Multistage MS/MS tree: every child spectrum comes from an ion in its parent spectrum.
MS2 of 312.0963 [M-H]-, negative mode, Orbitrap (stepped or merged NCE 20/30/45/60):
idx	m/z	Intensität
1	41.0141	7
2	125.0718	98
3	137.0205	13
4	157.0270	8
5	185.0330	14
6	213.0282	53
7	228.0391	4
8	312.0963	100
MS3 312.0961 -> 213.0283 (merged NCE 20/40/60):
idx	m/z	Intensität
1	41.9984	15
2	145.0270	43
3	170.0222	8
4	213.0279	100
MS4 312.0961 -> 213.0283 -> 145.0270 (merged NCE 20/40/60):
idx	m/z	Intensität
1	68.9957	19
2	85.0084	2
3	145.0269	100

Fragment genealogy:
C14H13F3N3O2- -(C5H9NO)-> C9H4F3N2O- -(C2N2O)-> C7H4F3-
1. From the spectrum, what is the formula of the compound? C14H14F3N3O2
2. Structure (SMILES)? CCCCC(=O)Nc1nnc(-c2ccc(C(F)(F)F)cc2)o1
